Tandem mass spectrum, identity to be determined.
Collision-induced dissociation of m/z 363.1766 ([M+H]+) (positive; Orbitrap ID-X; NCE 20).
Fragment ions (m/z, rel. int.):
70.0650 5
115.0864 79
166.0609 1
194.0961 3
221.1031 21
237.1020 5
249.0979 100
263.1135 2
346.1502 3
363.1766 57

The [M+H]+ assignment implies a neutral mass of 363.1766 - 1.0073 = 362.1693 Da.
How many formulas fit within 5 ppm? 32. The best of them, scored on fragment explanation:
C10H23N10O3P +0.3 ppm, 98%
C16H30N2O3S2 -1.3 ppm, 96%
C14H24F2N6OS -2.0 ppm, 98%
C16H22N6O4 -2.6 ppm, 98%
C9H28ClN8O3P -4.8 ppm, 98%
Tied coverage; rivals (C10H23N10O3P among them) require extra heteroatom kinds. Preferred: C16H22N6O4, -2.6 ppm, RDBE 9.
Reading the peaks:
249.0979 C11H13N4O3+, loss of C5H10N2O
221.1031 C10H13N4O2+, loss of C6H10N2O2
115.0864 C5H11N2O+, loss of C11H12N4O3
70.0650 C4H8N+, loss of C12H15N5O4; pyrrolinium (proline/pyrrolidine immonium)
Fragment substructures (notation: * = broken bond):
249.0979 *C(=O)C(Cc1cnc[nH]1)NC(=O)C1CCC(=O)N1
221.1031 *C(Cc1cnc[nH]1)NC(=O)C1CCC(=O)N1
115.0864 *N1CCCC1C(N)=O
70.0650 *C1CCCN1*
Here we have protirelin, C16H22N6O4, whose SMILES is NC(=O)C1CCCN1C(=O)C(Cc1cnc[nH]1)NC(=O)C1CCC(=O)N1.
Heads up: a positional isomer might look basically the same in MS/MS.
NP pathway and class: Amino acids and Peptides / Small peptides
